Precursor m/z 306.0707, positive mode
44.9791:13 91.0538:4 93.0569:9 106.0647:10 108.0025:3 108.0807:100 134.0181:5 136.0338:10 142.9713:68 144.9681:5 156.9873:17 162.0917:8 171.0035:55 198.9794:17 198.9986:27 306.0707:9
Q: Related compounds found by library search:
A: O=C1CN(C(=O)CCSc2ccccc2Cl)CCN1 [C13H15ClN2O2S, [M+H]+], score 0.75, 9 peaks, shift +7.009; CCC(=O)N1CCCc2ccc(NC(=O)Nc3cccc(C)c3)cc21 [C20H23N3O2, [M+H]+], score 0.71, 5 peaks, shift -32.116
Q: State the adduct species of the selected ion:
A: [M+H]+
Q: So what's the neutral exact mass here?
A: 305.0641
Q: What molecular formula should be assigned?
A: C16H16ClNOS
Q: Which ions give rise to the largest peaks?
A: 162.0917 C10H12NO+, 156.9873 C7H6ClS+, 142.9713 C6H4ClS+, 136.0338 C8H8S+, 108.0807 C7H10N+, 106.0647 C7H8N+, 93.0569 C6H7N+, 44.9791 CHS+
Q: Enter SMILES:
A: Cc1ccc(NC(=O)CCSc2ccc(Cl)cc2)cc1
Q: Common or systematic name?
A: 3-[(4-chlorophenyl)sulfanyl]-N-(4-methylphenyl)propanamide
Q: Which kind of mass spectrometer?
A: Orbitrap ID-X
Q: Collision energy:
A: merged NCE 15/20/60
